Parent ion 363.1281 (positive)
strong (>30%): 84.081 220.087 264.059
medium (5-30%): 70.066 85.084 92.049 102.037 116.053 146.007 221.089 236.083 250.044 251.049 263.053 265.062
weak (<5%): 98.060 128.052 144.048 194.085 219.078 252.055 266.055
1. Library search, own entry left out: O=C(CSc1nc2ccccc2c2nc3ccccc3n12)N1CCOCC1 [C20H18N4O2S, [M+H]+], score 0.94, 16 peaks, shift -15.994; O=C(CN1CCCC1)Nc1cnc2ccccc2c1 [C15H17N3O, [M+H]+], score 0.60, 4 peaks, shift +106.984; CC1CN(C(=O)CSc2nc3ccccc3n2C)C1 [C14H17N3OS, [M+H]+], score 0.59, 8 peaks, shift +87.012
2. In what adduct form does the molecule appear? [M+H]+
3. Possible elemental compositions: C20H18N4OS (+1.9 ppm), C16H23FO6S (+2.4 ppm), C9H15F5N8O2 (-8.3 ppm); 107 CHNOPSFCl formulas within 10 ppm
4. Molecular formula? C20H18N4OS
5. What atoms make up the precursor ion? C20H19N4OS+
6. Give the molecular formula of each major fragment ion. 264.059 C15H10N3S+; 250.044 C14H8N3S+; 220.087 C14H10N3+; 116.053 C5H10NS+; 102.037 C4H8NS+; 92.049 C6H6N+; 84.081 C5H10N+; 70.066 C4H8N+
7. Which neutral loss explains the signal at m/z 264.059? C5H9NO
8. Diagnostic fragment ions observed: 70.066 = pyrrolinium (proline/pyrrolidine immonium)
9. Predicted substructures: amide, thioether, benzene ring, pyrrolidine, imidazole, pyrimidine
10. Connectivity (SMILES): O=C(CSc1nc2ccccc2c2nc3ccccc3n12)N1CCCC1
11. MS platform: Bruker timsTOF Pro 2
12. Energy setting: 60 eV
13. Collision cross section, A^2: 184.9
